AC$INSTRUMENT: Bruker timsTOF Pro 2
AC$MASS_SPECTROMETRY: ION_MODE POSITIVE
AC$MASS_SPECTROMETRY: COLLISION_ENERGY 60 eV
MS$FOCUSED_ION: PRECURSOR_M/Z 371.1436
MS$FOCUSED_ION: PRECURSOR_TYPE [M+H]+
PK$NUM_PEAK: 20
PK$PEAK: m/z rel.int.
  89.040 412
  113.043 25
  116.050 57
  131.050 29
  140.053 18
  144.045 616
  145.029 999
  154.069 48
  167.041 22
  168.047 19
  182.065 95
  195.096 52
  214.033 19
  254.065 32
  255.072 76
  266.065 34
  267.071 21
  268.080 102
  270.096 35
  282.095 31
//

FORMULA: C20H22N2O3S
SMILES: CC(C)(C)c1csc(C2CN(C(=O)c3cc4ccccc4o3)CCO2)n1
